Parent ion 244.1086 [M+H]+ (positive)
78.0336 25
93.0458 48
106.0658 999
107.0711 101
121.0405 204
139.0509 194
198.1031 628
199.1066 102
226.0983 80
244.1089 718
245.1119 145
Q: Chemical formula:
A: C13H13N3O2
Q: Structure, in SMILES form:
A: CC(Nc1cccc(C(=O)O)n1)c1ccccn1
Q: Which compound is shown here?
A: 6-{[1-(pyridin-2-yl)ethyl]amino}pyridine-2-carboxylic acid
Q: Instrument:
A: Bruker timsTOF Pro 2
Q: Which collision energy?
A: 20 eV
Q: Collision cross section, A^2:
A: 147.6
